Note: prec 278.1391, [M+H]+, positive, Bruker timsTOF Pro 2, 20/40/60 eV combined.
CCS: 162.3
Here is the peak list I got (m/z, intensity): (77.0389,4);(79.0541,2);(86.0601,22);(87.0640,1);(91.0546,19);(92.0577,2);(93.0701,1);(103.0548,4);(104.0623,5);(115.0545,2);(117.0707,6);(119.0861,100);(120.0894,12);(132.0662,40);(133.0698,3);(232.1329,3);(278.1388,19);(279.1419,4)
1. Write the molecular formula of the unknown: C15H19NO4
2. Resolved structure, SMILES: Cc1ccc(C)c(CC(=O)N2CCOC(C(=O)O)C2)c1
